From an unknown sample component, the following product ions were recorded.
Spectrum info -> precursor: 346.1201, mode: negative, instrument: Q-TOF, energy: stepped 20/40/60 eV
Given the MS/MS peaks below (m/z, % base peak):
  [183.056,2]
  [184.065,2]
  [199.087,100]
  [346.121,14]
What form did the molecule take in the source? [M-H]-
Determine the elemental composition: C20H17N3O3
Which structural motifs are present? amide; lactam; benzene ring
Structure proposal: c1cc2c(cc1NC(=O)c1cc(-c3ccccc3)no1)CCC(=O)N2C
